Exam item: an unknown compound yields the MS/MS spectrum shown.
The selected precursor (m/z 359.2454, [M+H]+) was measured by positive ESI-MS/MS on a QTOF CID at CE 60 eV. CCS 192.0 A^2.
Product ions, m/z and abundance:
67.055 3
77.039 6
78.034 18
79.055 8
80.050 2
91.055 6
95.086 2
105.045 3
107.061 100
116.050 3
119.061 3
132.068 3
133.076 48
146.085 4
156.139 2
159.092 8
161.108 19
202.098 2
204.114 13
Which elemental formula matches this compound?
C20H30N4O2
Connectivity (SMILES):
COCC1(C2CCC2)CN(C(=O)NC2CCN(c3ccccn3)CC2)C1
